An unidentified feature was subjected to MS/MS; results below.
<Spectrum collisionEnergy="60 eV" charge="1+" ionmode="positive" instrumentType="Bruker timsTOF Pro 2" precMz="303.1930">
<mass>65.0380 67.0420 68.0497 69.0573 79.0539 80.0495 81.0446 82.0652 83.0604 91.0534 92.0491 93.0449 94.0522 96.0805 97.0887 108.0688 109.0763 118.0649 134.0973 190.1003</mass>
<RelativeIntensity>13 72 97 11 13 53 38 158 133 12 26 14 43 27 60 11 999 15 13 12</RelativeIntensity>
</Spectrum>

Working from [M+H]+: M = 303.1930 - 1.0073 = 302.1857 Da.
16 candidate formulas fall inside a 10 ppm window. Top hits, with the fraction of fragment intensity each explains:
C15H22N6O +0.7 ppm, 99%
C12H23FN6O2 -3.1 ppm, 99%
C13H27N4O2P -4.8 ppm, 99%
C14H27ClN4O -5.3 ppm, 96%
C15H27FN2OS +9.6 ppm, 99%
Coverage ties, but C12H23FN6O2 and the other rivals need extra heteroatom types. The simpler C15H22N6O is right (+0.7 ppm; RDBE 8).
Observed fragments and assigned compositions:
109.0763 C6H9N2+, loss of C9H14N4O
97.0887 C6H11N+, loss of C9H12N5O
94.0522 C5H6N2+, loss of C10H17N4O
83.0604 C4H7N2+, loss of C11H16N4O
82.0652 C5H8N+, loss of C10H15N5O
81.0446 C4H5N2+, loss of C11H18N4O
80.0495 C5H6N+, loss of C10H17N5O
68.0497 C4H6N+, loss of C11H17N5O
67.0420 C4H5N+, loss of C11H18N5O
These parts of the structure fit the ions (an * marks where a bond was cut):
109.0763 *CCc1cnn(C)c1
97.0887 *CN1CCCC(*)C1
94.0522 *Cc1cnn(C)c1
83.0604 *c1cnn(C)c1
Correct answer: n1cc(CCN2CCCC(c3cc(C(N)=O)[nH]n3)C2)cn1C with formula C15H22N6O
Caveat: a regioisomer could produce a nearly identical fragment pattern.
